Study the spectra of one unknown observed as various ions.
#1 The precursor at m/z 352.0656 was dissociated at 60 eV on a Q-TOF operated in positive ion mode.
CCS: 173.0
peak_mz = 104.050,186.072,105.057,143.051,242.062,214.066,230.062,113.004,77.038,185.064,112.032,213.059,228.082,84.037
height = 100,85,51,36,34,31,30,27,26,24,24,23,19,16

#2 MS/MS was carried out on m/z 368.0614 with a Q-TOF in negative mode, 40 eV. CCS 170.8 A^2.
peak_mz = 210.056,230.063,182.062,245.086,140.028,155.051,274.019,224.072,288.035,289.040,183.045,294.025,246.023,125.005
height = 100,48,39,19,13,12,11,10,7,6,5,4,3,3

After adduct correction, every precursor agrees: 369.0689 from 352.0656 as [M+H-H2O]+; 369.0687 from 368.0614 as [M-H]-.
{"formula": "C16H16FNO6S", "fragments": "from the [M-H]- precursor, 294.025 C13H9FNO4S-, 155.051 C8H8FO2-, 140.028 C7H5FO2-", "smiles": "COc1cc(F)c(S(=O)(=O)Nc2c(C)cccc2C(=O)O)cc1OC"}
